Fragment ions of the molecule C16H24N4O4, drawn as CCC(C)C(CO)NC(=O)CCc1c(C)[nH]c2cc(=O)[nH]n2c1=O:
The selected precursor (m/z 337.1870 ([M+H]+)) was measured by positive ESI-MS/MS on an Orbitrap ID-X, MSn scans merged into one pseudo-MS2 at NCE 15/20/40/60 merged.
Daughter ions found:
53.0386 (51, C4H5+), 55.0542 (87, C4H7+), 67.0541 (35, C5H7+), 70.0287 (40, C3H4NO+), 83.0855 (38, C6H11+), 94.0651 (79, C6H8N+), 118.1226 (170, C6H16NO+), 122.0600 (202, C7H8NO+), 124.0505 (94, C5H6N3O+), 142.1227 (42, C8H16NO+), 150.0550 (51), 164.0819 (45, C8H10N3O+), 178.0612 (999, C8H8N3O2+), 179.0689 (46, C8H9N3O2+), 191.0927 (102, C9H11N4O+), 192.0768 (66, C9H10N3O2+), 219.0877 (781, C10H11N4O2+), 220.0717 (517, C10H10N3O3+), 319.1765 (738, C16H23N4O3+), 337.1869 (115, C16H25N4O4+)
